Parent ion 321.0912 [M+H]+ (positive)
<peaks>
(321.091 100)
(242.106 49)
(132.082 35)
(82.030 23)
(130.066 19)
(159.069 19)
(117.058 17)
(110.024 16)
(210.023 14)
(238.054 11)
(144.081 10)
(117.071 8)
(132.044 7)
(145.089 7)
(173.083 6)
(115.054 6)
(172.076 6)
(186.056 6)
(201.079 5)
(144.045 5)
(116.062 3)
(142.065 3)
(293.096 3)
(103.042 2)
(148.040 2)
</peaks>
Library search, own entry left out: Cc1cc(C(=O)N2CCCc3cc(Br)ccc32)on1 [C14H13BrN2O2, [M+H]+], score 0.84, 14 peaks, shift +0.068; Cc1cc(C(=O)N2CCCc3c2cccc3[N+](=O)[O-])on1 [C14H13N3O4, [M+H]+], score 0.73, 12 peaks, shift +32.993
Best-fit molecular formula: C15H16N2O4S
Formula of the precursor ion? C15H17N2O4S+
Assigned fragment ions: 242.106 C14H14N2O2+; 132.082 C9H10N+; 82.030 C4H4NO+
Which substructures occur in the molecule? amide, sulfone, benzene ring
Putative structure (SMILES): Cc1cc(C(=O)N2CCCc3cc(S(C)(=O)=O)ccc32)on1
MS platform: Bruker timsTOF Pro 2
Which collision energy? 20/40/60 eV combined
Collision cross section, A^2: 176.8
